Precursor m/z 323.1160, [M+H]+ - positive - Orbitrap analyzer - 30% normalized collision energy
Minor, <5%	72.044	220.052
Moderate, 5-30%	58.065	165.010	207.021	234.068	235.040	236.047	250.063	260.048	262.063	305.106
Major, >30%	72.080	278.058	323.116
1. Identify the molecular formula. C16H19ClN2O3
2. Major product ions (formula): 305.106 C16H18ClN2O2+; 278.058 C14H13ClNO3+; 262.063 C14H13ClNO2+; 250.063 C13H13ClNO2+; 236.047 C12H11ClNO2+; 207.021 C11H8ClO2+; 72.080 C4H10N+; 58.065 C3H8N+
3. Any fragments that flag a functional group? 58.065 = dimethyliminium
4. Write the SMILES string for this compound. CC(=O)C1=C(O)C(=O)N(CCN(C)C)C1c1ccc(Cl)cc1
